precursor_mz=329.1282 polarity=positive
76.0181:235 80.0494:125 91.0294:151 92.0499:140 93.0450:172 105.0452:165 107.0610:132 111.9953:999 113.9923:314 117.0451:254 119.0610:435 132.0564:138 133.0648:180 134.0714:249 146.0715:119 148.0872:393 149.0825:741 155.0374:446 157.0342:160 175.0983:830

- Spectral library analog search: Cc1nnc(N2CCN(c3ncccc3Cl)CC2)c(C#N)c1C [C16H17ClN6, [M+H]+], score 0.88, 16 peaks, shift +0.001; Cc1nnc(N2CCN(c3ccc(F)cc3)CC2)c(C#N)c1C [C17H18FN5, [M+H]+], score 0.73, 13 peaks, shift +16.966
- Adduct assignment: [M+H]+
- Predicted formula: C16H17ClN6
- Annotate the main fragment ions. 175.0983 C9H11N4+, 149.0825 C7H9N4+, 111.9953 C5H3ClN+
- Notes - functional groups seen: nitrile; pyridine; piperazine; aryl chloride
- Assigned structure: Cc1nnc(N2CCN(c3ccc(Cl)cn3)CC2)c(C#N)c1C
- Which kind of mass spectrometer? Bruker timsTOF Pro 2
- Energy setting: 60 eV
- CCS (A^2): 175.4
